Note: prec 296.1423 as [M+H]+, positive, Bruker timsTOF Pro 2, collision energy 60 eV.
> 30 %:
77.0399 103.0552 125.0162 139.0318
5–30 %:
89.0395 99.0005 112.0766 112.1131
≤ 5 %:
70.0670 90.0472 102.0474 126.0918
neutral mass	295.1339
precursor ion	C16H23ClNO2+
fragments	139.0318 C8H8Cl+; 125.0162 C7H6Cl+; 103.0552 C8H7+
diagnostic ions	125.0162 = chlorobenzyl; 77.0399 = phenyl; 70.0670 = pyrrolinium (proline/pyrrolidine immonium)
formula	C16H22ClNO2
rdbe	6
groups	amide; alcohol; benzene ring; pyrrolidine; aryl chloride
smiles	O=C(CCc1cccc(Cl)c1)N1CCC(CCCO)C1
name	3-(3-chlorophenyl)-1-[3-(3-hydroxypropyl)pyrrolidin-1-yl]propan-1-one
